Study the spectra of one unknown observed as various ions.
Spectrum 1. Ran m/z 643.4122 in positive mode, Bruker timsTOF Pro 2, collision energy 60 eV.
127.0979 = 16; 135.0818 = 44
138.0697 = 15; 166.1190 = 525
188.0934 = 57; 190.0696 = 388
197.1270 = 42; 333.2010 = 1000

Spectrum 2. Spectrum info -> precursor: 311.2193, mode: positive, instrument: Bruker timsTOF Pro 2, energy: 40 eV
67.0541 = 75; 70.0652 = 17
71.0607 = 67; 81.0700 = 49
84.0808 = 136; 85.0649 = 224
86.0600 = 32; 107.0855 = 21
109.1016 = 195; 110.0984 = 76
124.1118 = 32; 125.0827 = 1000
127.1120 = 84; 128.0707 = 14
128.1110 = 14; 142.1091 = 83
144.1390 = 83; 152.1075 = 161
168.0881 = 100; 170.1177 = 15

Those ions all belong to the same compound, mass 310.2115 from 643.4122 as [2M+Na]+, 310.2120 from 311.2193 as [M+H]+.
Q: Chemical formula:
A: C14H26N6O2
Q: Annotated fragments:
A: from the [2M+Na]+ precursor, 333.2010 C14H26N6NaO2+; 197.1270 C8H18N2NaO2+; 190.0696 C6H9N5NaO+; 188.0934 C9H10N5+; 135.0818 C9H11O+
Q: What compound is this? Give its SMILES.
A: O=C(NCc1nnc(N(C)C)[nH]1)N1CCCC1(C)CCCO
